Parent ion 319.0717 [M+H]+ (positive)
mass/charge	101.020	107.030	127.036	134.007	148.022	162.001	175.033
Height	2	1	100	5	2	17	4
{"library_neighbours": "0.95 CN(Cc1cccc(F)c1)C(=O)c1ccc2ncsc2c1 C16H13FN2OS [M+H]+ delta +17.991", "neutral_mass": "318.0638", "candidate_formulas": "C16H12F2N2OS (+1.8 ppm), C11H20Cl2O6 (+2.3 ppm), C9H9F3N8S (+6.7 ppm), C13H16FO6P (-7.6 ppm), C14H6N8O2 (+9.6 ppm); 81 CHNOPSFCl formulas within 10 ppm", "formula": "C16H12F2N2OS", "smiles": "CN(Cc1c(F)cccc1F)C(=O)c1ccc2ncsc2c1", "name": "N-[(2,6-difluorophenyl)methyl]-N-methyl-1,3-benzothiazole-6-carboxamide", "instrument": "Bruker timsTOF Pro 2", "collision_energy": "40 eV", "ccs": "168.4"}
